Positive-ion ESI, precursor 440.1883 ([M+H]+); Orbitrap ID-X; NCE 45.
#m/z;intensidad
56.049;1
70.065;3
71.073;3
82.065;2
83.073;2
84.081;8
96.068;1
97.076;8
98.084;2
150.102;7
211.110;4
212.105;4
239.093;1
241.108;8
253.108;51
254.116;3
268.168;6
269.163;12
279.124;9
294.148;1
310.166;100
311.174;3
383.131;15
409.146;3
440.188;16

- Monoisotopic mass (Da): 439.1820
- Exercise: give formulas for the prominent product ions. 383.131 C20H17F2N4O2+, 310.166 C17H20N5O+, 279.124 C16H15N4O+, 253.108 C14H13N4O+, 241.108 C13H13N4O+, 150.102 C8H12N3+, 97.076 C5H9N2+, 84.081 C5H10N+
- Calculated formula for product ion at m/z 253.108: C14H13N4O+
- If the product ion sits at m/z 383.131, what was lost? C3H7N
- Write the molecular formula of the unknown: C23H23F2N5O2
- RDBE: 14
- Structural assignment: CN1CCN(c2ccc(-c3cccc(NC(=O)COc4ccc(F)cc4F)c3)nn2)CC1
